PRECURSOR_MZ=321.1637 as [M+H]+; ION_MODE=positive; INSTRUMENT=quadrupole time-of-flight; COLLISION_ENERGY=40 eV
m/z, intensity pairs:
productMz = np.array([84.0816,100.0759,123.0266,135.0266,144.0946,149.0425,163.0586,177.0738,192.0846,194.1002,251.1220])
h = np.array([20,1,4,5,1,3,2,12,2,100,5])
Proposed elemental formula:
C17H24N2O2S
Connectivity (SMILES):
CCCC(=O)NCC(=O)N1CCC(CSc2ccccc2)C1
